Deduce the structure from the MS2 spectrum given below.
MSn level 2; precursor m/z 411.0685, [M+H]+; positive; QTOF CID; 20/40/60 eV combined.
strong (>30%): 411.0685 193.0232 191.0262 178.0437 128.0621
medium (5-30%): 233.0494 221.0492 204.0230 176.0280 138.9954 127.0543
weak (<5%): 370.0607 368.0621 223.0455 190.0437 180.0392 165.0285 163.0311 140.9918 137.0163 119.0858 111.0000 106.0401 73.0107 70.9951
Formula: C20H15ClN4O2S
Smiles: Cc1nc(-c2ncccn2)sc1C(=O)NCc1ccc(-c2ccc(Cl)cc2)o1
